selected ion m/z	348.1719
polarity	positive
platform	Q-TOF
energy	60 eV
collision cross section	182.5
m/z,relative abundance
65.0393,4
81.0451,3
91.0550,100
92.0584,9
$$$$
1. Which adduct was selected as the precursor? [M+H]+
2. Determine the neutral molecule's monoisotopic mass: 347.1634
3. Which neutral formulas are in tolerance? C21H21N3O2 (+3.6 ppm), C16H22ClN7 (+6.1 ppm), C14H28ClF2NO4 (-8.3 ppm); 49 CHNOPSFCl formulas within 10 ppm
4. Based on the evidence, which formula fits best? C21H21N3O2
5. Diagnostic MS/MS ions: 91.0550 = benzyl/tropylium
6. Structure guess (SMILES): CN(Cc1cnn(Cc2ccccc2)c1)C(=O)C1Cc2ccccc2O1
